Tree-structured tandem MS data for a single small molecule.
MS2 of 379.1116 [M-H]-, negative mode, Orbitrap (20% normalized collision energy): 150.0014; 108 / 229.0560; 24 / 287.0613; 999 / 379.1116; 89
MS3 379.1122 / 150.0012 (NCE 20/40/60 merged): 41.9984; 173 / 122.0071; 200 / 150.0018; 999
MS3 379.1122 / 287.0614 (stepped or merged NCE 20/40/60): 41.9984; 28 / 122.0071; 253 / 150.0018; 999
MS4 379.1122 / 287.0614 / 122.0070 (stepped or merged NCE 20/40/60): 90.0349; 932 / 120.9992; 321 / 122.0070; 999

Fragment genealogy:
C21H19N2O3S-, minus C14H15NO2 gives C7H4NOS-
Question: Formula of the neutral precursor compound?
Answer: C21H20N2O3S
Question: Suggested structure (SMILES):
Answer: COc1ccc(OCC(=O)Nc2ccc(SCc3cccnc3)cc2)cc1
